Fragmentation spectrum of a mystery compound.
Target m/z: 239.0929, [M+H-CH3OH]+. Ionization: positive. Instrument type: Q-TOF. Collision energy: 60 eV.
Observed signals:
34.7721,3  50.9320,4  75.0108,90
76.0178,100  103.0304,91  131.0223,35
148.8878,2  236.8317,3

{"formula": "C14H14N4O2", "smiles": "COC(C)(c1noc(-c2ccc(C#N)nc2)n1)C1CC1"}
